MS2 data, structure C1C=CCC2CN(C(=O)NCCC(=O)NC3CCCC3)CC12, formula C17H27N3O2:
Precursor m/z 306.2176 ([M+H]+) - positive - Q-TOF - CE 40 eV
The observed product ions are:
Medium, 5 to 30%: 221.1290 [C12H17N2O2+]	183.1131 [C9H15N2O2+]	115.0506 [C4H7N2O2+]	107.0857 [C8H11+]	105.0699 [C8H9+]	95.0857 [C7H11+]	93.0700 [C7H9+]	91.0544 [C7H7+]	86.0966 [C5H12N+]	79.0544 [C6H7+]. Large, over 30%: 150.0917 [C9H12NO+]	124.1124 [C8H14N+].
Collision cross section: 183.1
